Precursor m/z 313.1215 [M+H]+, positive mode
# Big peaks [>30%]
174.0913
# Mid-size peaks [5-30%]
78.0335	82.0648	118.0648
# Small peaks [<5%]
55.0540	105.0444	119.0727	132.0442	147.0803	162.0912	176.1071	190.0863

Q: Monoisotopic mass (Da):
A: 312.1144
Q: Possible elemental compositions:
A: C14H20N2O4S (-0.5 ppm), C14H26ClFS2 (-2.0 ppm), C7H17F5N6S (-4.3 ppm); 24 CHNOPSFCl formulas within 5 ppm
Q: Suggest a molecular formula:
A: C14H20N2O4S
Q: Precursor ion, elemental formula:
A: C14H21N2O4S+
Q: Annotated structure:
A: COCCNS(=O)(=O)c1ccc(N2CCCCC2=O)cc1
Q: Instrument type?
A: Orbitrap ID-X
Q: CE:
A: NCE 60
